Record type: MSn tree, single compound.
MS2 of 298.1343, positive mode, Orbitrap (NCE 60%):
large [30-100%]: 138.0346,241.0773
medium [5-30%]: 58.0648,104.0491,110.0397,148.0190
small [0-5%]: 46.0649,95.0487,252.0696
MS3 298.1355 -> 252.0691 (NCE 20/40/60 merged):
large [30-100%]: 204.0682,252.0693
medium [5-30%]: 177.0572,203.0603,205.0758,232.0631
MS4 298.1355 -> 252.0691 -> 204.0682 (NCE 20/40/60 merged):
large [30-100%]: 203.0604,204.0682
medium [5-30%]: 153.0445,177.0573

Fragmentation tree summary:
C17H17FN3O+ -(C2H8N)-> C15H9FN2O+ -(CHFO)-> C14H8N2+
By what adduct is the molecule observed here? [M+H]+
Empirical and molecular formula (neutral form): C17H16FN3O
Translate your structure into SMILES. CCC(N)c1nc2cccc(F)c2c(=O)n1-c1ccccc1
